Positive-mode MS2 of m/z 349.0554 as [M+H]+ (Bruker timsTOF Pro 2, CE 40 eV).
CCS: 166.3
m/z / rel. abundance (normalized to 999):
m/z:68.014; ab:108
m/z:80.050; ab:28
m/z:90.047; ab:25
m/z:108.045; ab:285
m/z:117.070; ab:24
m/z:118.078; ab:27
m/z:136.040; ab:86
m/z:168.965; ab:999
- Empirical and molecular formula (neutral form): C16H17BrN2O2
- What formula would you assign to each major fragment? 168.965 C7H6Br+; 108.045 C6H6NO+; 68.014 C3H2NO+
- Suggested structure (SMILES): c1ccc(CC(C)NC(=O)c2conc2C2CC2)c(Br)c1
